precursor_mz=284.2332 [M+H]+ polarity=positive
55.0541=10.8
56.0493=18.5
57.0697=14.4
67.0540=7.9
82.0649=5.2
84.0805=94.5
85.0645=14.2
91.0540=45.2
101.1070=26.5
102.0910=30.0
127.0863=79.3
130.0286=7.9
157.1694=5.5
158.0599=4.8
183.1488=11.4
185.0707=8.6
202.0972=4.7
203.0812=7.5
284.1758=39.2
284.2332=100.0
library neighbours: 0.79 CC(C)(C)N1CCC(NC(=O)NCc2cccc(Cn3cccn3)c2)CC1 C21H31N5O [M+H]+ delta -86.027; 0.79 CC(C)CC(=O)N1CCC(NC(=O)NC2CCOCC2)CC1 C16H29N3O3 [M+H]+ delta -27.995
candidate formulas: C15H29N3O2 (-0.2 ppm)
formula: C15H29N3O2
precursor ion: C15H30N3O2+
fragments: 127.0863 C6H11N2O+, 102.0910 C5H12NO+, 84.0805 C5H10N+
rdbe: 3
groups: tertiary amine; urea; piperidine
smiles: CC(C)(C)N1CCC(NC(=O)NCC2CCCO2)CC1
instrument: Orbitrap ID-X
collision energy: merged NCE 20/45/60
